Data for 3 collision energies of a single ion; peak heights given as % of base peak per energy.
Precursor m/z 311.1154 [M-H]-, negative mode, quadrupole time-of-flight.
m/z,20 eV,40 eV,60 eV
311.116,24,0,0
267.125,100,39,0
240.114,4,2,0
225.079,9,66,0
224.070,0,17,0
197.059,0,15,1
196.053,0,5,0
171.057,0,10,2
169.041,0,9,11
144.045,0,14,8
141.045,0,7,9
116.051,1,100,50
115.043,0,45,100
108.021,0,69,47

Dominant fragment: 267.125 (C15H15N4O-) at low energy, 115.043 (C8H5N-) at high energy.
{"fragments": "267.125 C15H15N4O-, 225.079 C12H9N4O-, 169.041 C10H5N2O-, 144.045 C9H6NO-, 116.051 C8H6N-, 115.043 C8H5N-, 108.021 C4H2N3O-", "formula": "C16H16N4O3", "smiles": "n1cc(NC(=O)c2cccc(CC#N)c2)cn1C(C)(C)C(=O)O", "name": "2-{4-[3-(cyanomethyl)benzamido]-1H-pyrazol-1-yl}-2-methylpropanoic acid"}
